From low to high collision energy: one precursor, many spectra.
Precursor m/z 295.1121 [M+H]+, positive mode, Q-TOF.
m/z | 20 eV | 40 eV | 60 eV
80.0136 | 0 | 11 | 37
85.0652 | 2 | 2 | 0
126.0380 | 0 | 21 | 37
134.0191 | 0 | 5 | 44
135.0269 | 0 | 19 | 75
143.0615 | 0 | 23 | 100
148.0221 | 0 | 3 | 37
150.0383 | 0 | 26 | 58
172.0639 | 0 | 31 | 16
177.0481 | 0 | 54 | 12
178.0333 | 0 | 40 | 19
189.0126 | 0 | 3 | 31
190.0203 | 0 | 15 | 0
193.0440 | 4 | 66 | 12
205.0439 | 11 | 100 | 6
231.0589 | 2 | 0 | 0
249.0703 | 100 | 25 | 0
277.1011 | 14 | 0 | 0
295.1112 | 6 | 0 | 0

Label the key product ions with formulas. 277.1011 C14H17N2O2S+; 249.0703 C12H13N2O2S+; 205.0439 C10H9N2OS+; 193.0440 C9H9N2OS+; 190.0203 C9H6N2OS+; 189.0126 C9H5N2OS+; 177.0481 C9H9N2S+; 80.0136 C4H2NO+. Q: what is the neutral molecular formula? C14H18N2O3S. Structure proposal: CCOCC(O)Cn1nc(-c2ccc(C)s2)ccc1=O.
